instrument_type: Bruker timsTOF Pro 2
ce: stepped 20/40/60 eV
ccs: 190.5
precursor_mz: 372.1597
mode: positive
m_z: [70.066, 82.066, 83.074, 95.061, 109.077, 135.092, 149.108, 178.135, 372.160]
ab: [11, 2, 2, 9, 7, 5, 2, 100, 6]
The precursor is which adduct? [M+H]+. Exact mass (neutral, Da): 371.1513. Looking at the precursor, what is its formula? C19H23ClN5O+. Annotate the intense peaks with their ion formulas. 178.135 C10H16N3+, 135.092 C8H11N2+, 109.077 C6H9N2+, 95.061 C5H7N2+, 70.066 C4H8N+. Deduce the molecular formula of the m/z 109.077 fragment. C6H9N2+. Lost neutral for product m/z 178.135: C9H7ClN2O. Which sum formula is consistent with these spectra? C19H22ClN5O. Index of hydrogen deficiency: 11. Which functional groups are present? tertiary amine; benzene ring; piperidine; pyrazole; aryl chloride. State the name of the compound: 1-{2-[3-(3-chlorophenyl)-1,2,4-oxadiazol-5-yl]ethyl}-3-(1-methyl-1H-pyrazol-5-yl)piperidine. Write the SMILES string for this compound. Cn1nccc1C1CCCN(CCc2nc(-c3cccc(Cl)c3)no2)C1.
